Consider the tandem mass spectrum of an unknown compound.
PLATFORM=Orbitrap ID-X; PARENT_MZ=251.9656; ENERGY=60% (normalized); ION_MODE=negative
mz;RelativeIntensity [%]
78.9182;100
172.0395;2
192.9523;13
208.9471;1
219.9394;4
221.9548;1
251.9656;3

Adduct [M-H]- -> M = 251.9656 + 1.0073 = 252.9729 Da
The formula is C10H8BrNO2 (-3.8 ppm, RDBE 7).
Assigned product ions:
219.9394 C9H3BrNO-, loss of methanol (CH4O)
192.9523 C8H4BrN-, loss of C2H3O2
78.9182 Br-, loss of C10H7NO2; bromide
Structural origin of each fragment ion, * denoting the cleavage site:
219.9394 *C(=O)c1c[nH]c2cc(Br)ccc12
192.9523 *c1c[nH]c2cc(Br)ccc12
The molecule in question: Methyl 6-bromo-1H-indole-3-carboxylate (C10H8BrNO2), SMILES COC(=O)c1c[nH]c2cc(Br)ccc12.
Which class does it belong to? Organoheterocyclic compounds / Indoles and derivatives
